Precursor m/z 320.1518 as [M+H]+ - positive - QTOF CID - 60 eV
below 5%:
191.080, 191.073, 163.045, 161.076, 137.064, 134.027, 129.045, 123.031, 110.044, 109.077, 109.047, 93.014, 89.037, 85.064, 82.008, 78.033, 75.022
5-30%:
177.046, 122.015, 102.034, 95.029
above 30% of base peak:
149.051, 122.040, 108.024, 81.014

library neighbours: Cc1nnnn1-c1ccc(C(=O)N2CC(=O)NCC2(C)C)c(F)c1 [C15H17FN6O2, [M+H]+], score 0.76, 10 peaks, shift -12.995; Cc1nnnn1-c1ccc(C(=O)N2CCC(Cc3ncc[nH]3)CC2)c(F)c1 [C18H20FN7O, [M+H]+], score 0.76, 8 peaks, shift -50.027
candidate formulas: C15H18FN5O2 (+0.2 ppm), C8H23F2N7S2 (+6.5 ppm), C11H24ClF2N3O3 (-9.1 ppm); 33 CHNOPSFCl formulas within 10 ppm
formula: C15H18FN5O2
diagnostic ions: 109.047 = fluorobenzyl
smiles: n1nnn(-c2ccc(C(=O)N3CCC(OCC)C3)c(F)c2)c1C
